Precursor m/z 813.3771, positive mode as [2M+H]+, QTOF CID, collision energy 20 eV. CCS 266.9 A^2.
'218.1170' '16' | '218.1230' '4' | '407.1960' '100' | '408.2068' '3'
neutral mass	406.1868
formula	C22H25F3N2O2
groups	amide, benzene ring, trifluoromethyl
smiles	Cc1ccccc1C(=O)NC(C(=O)NC(C)c1cccc(C(F)(F)F)c1)C(C)C
